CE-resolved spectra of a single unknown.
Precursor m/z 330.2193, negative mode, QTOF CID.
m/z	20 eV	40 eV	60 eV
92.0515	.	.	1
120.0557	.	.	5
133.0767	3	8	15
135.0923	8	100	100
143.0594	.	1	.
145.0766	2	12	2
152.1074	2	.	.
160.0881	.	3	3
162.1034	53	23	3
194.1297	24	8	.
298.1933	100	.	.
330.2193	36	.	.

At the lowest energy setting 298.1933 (C18H24N3O-) is the base peak; at the highest, 135.0923 (C8H11N2-) is.
Question: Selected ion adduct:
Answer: [M-H]-
Question: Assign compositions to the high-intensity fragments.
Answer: 298.1933 C18H24N3O-; 194.1297 C10H16N3O-; 162.1034 C9H12N3-; 145.0766 C9H9N2-; 135.0923 C8H11N2-; 133.0767 C8H9N2-
Question: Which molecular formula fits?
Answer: C19H29N3O2
Question: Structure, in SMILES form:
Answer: COC1CC(c2nc(C)c(C)[nH]2)N(C(=O)C=C2CCC(C)CC2)C1
Question: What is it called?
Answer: 1-[(2S,4R)-2-(4,5-dimethyl-1H-imidazol-2-yl)-4-methoxypyrrolidin-1-yl]-2-(4-methylcyclohexylidene)ethan-1-one
